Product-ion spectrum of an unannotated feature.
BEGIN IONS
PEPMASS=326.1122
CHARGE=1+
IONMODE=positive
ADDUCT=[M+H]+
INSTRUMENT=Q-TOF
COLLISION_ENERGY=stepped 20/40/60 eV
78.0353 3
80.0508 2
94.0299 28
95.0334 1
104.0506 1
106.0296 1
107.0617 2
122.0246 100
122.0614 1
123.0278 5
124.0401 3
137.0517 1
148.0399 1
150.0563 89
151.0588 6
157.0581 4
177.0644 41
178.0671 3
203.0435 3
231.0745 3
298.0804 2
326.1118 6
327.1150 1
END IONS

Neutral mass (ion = [M+H]+): 326.1122 - 1.0073 = 325.1049 Da.
Of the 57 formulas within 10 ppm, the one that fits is C15H14F3N3O2 (+3.4 ppm, RDBE 9).
Annotated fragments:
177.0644 C7H8F3N2+, loss of C8H7NO2
150.0563 C8H8NO2+, loss of C7H7F3N2
122.0246 C6H4NO2+, loss of C9H11F3N2
It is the C15H14F3N3O2 compound drawn as c1cnc(OCC)c(C(=O)N(CC(F)(F)F)c2ccccn2)c1.
